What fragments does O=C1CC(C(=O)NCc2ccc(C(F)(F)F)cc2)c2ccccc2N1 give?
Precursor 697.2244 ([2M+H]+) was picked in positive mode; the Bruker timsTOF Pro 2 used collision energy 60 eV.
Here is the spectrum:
128.0499 ... 4% <C9H6N+>; 146.0605 ... 100% <C9H8NO+>; 174.0545 ... 3% <C10H8NO2+>; 176.0700 ... 6% <C10H10NO2+>
CCS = 237.2
